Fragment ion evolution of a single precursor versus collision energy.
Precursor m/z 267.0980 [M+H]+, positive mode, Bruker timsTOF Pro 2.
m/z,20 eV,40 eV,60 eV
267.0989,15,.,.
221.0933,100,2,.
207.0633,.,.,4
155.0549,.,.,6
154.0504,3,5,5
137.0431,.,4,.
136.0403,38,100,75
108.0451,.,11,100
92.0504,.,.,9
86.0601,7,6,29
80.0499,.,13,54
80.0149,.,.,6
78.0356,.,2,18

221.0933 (C11H13N2O3+) rules the low-energy spectrum, and 108.0451 (C6H6NO+) rules the high-energy one.
Which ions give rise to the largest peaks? 221.0933 C11H13N2O3+; 136.0403 C7H6NO2+; 108.0451 C6H6NO+; 86.0601 C4H8NO+; 80.0499 C5H6N+; 78.0356 C5H4N+
Molecular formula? C12H14N2O5
Which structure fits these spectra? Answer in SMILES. O1CCN(C(=O)c2coc(C3CC3)n2)C(C(=O)O)C1
Chemical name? 4-(2-cyclopropyl-1,3-oxazole-4-carbonyl)morpholine-3-carboxylic acid
